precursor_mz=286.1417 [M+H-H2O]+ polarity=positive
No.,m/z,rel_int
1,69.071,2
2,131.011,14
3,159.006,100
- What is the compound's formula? C15H20F3NO2
- Which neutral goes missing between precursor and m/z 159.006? C8H17N
- Best-matching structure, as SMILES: CC(C)CC(CCO)CNC(=O)c1cc(F)c(F)c(F)c1
- Instrument: Bruker timsTOF Pro 2
- CE: 40 eV
- CCS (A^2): 164.4
